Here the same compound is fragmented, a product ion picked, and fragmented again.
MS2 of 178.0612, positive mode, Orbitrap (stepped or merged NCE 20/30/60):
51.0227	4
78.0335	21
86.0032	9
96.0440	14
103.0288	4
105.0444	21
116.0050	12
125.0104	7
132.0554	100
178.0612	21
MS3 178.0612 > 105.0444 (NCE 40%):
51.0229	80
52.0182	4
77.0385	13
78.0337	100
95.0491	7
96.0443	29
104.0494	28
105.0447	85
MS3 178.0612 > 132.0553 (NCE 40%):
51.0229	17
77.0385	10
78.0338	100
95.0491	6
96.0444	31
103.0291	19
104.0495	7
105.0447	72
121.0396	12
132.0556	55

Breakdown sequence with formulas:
C8H8N3O2+ -(CH2O2)-> C7H6N3+
Which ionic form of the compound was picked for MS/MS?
[M+H]+
Formula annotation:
C8H7N3O2
Structure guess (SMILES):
O=C(O)Cn1ncc2cccnc21
